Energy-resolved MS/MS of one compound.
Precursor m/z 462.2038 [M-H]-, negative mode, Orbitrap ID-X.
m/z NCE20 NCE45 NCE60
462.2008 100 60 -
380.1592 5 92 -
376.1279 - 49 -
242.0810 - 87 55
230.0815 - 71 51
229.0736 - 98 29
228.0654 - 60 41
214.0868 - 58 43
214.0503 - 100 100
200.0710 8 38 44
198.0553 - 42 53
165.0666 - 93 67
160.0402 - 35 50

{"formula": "C26H29N3O5", "class": "Organoheterocyclic compounds > Benzopyrans > 1-benzopyrans", "name": "(-)-Notoamide U", "smiles": "CC1(C)C=Cc2c(ccc3c2[N+]([O-])=C2C3(O)CC34NC(=O)C5(CCCN5C3=O)CC4C2(C)C)O1"}
